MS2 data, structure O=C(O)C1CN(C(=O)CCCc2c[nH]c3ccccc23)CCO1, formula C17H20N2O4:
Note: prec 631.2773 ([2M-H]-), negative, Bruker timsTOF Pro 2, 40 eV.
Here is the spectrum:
130.0502 ... 9 | 130.0539 ... 5 | 315.1352 ... 100
